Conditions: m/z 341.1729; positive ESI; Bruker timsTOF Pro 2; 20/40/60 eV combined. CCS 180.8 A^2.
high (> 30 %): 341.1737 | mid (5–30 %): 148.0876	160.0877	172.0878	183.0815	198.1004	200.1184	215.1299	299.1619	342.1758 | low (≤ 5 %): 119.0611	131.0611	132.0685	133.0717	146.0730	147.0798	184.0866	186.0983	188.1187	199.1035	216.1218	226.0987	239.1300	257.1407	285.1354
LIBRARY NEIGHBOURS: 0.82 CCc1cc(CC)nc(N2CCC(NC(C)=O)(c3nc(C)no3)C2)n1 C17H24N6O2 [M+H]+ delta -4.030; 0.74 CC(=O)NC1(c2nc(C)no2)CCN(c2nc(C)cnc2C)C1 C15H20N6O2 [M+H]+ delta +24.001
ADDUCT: [M+H]+
CANDIDATE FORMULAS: C14H21FN6O3 (-0.9 ppm), C14H29O7P (+1.6 ppm), C17H20N6O2 (+2.5 ppm), C9H25ClN10S (-4.9 ppm), C13H26ClFN4O3 (-6.2 ppm); 49 CHNOPSFCl formulas within 10 ppm
FORMULA: C17H20N6O2
PRECURSOR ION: C17H21N6O2+
NEUTRAL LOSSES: C2H2O (ketene) to 299.1619
SMILES: CC(=O)NC1(c2nc(C)no2)CCN(c2nc3ccccc3n2C)C1
